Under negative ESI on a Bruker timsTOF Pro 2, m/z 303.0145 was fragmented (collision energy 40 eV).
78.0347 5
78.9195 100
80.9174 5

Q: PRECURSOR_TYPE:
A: [M-H]-
Q: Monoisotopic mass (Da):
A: 304.0211
Q: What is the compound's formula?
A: C14H13BrN2O
Q: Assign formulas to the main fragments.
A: 78.9195 Br-, 78.0347 C5H4N-
Q: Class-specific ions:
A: 78.9195 = bromide
Q: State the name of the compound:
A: N-[1-(3-bromophenyl)ethyl]pyridine-3-carboxamide
Q: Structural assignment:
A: c1ccc(C(=O)NC(C)c2cccc(Br)c2)cn1
